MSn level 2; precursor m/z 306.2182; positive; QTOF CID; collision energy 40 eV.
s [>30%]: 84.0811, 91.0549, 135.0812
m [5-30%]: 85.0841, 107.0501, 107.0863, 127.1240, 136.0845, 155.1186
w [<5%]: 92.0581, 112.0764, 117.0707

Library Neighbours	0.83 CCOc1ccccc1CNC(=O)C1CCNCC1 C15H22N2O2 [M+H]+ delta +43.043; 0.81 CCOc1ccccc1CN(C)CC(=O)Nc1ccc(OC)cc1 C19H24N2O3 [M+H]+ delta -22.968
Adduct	[M+H]+
Formula	C17H27N3O2
Fragments	135.0812 C9H11O+; 107.0863 C8H11+; 107.0501 C7H7O+; 91.0549 C7H7+; 84.0811 C5H10N+
Smiles	CCOc1ccccc1CNC(=O)N1CCCC(N(C)C)C1
